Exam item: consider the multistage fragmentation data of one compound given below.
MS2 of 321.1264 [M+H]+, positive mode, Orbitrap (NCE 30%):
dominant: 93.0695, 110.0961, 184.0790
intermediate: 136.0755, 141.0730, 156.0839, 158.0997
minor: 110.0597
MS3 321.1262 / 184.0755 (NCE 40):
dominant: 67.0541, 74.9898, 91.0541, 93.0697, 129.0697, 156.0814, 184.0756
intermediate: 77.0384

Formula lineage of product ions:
C16H21N2O3S+, minus C4H11NO2S gives C12H10NO+
{"formula": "C16H20N2O3S", "smiles": "C1C(SC)CC2CCC1N2C(=O)Nc1ccc2c(c1)OCO2"}
